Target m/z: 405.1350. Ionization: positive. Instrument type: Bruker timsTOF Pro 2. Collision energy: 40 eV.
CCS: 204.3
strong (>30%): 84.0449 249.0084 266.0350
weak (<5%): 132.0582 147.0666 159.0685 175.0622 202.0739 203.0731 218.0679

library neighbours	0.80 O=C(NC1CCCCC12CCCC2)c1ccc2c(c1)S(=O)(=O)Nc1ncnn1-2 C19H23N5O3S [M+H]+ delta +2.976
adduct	[M+H]+
candidate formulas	C17H20N6O4S (+2.6 ppm), C10H23ClFN8O4P (+6.1 ppm), C22H26ClO3P (-7.6 ppm), C13H22F2N2O10 (+8.6 ppm), C15H26F2O8S (-9.7 ppm); 173 CHNOPSFCl formulas within 10 ppm
formula	C17H20N6O4S
fragments	249.0084 C9H5N4O3S+; 202.0739 C9H8N5O+; 84.0449 C4H6NO+
smiles	CC(C)(C)N1CC(NC(=O)c2ccc3c(c2)S(=O)(=O)Nc2ncnn2-3)CC1=O
